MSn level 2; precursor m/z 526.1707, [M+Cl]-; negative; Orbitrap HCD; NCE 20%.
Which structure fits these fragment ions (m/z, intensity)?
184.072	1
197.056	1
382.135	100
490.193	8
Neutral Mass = 491.2016
Formula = C22H29N5O8
Smiles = c1ccccc1COC(=O)NC(C)C(=O)NC(C)C(=O)NN(CC(N)=O)C(=O)C=CC(=O)OCC
